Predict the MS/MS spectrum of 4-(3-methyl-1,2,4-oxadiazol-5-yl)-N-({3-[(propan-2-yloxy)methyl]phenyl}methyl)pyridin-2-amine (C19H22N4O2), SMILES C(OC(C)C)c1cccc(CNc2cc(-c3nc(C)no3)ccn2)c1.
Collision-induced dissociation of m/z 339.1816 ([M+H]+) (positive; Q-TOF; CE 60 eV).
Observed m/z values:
<mz>76.019 77.040 79.055 83.025 91.055 103.029 103.055 105.070 106.053 119.025 131.025 160.051 167.073 168.081 180.072 181.076 193.077 194.084 195.092 196.100</mz>
<RelativeIntensity>0.04 1.00 0.76 0.13 0.06 0.11 0.67 0.92 0.07 0.09 0.12 0.09 0.13 0.08 0.07 0.11 0.07 0.09 0.23 0.12</RelativeIntensity>
<label>"C5H2N+" "C6H5+" "C6H7+" "C3H3N2O+" "C7H7+" "C6H3N2+" "C8H7+" "C8H9+" "C6H6N2+" "" "C7H3N2O+" "C8H6N3O+" "C12H9N+" "C12H10N+" "" "C12H9N2+" "C13H9N2+" "C13H10N2+" "C13H11N2+" "C13H12N2+"</label>
